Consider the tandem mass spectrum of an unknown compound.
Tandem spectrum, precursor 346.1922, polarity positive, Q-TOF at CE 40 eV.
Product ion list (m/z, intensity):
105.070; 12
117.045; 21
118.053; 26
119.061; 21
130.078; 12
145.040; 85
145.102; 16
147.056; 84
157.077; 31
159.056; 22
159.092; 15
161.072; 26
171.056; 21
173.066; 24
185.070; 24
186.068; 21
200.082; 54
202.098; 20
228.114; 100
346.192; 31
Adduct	[M+H]+
Precursor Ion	C22H24N3O+
Fragments	228.114 C13H14N3O+, 147.056 C8H7N2O+, 145.040 C8H5N2O+
Formula	C22H23N3O
Smiles	Cc1ccccc1C1CC(N(C(=O)c2cnc3cc[nH]c3c2)C2CC2)C1
